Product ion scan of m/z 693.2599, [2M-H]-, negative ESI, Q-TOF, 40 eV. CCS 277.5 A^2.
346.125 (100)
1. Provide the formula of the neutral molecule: C19H19F2NO3
2. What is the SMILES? O=C(NCC1(O)C2C3CC4C5C3CC2C5C41)c1cc(F)c(O)c(F)c1
3. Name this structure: 3,5-difluoro-4-hydroxy-N-({8-hydroxypentacyclo[5.4.0.0^{2,6}.0^{3,10}.0^{5,9}]undecan-8-yl}methyl)benzamide
